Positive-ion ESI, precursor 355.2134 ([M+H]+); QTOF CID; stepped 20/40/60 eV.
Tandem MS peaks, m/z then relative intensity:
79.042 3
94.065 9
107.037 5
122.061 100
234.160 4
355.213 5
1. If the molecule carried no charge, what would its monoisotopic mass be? 354.2056
2. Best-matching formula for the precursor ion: C20H27N4O2+
3. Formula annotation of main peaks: 234.160 C13H20N3O+; 122.061 C7H8NO+; 94.065 C6H8N+; 79.042 C5H5N+
4. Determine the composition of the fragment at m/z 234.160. C13H20N3O+
5. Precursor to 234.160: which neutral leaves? C7H7NO
6. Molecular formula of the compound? C20H26N4O2
7. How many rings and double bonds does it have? 10
8. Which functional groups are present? amide; pyrrolidine
9. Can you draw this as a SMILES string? CCc1[nH]ccc1C(=O)N1CC2CCCC2(c2nc(CC3CC3)no2)C1
